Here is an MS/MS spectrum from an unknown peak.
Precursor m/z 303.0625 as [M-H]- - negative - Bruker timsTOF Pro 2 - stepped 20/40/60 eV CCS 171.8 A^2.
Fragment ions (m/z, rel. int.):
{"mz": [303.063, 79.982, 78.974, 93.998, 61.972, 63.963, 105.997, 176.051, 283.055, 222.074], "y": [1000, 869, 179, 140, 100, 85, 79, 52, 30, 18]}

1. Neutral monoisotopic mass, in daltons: 304.0693
2. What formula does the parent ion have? C12H13F2N2O3S-
3. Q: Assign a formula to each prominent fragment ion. 93.998 CH4NO2S-; 79.982 H2NO2S-; 78.974 HNO2S-; 63.963 O2S-; 61.972 NOS-
4. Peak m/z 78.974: HNO2S-
5. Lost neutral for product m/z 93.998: C11H9F2NO
6. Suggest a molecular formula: C12H14F2N2O3S
7. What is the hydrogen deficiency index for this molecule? 6
8. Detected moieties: amide, sulfonamide, benzene ring, aryl fluoride
9. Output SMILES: C1(c2cc(F)ccc2F)CC1C(=O)NCCS(N)(=O)=O
